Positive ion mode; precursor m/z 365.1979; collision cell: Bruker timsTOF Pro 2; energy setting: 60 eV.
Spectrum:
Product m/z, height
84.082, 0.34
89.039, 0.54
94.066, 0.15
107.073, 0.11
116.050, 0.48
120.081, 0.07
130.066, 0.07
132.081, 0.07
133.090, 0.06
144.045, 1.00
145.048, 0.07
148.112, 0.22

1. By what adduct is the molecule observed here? [M+H]+
2. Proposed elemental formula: C21H24N4O2
3. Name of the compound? N-{2-[2-(1-methyl-1H-pyrrol-2-yl)piperidin-1-yl]-2-oxoethyl}-1H-indole-2-carboxamide
4. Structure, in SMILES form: Cn1cccc1C1CCCCN1C(=O)CNC(=O)c1cc2ccccc2[nH]1
